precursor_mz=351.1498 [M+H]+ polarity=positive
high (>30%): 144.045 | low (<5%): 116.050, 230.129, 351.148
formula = C16H22N4O3S
smiles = CC(C)NS(=O)(=O)N1CCN(C(=O)c2ccc3[nH]ccc3c2)CC1
name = 4-(1H-indole-5-carbonyl)-N-(propan-2-yl)piperazine-1-sulfonamide
instrument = Bruker timsTOF Pro 2
collision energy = 20 eV
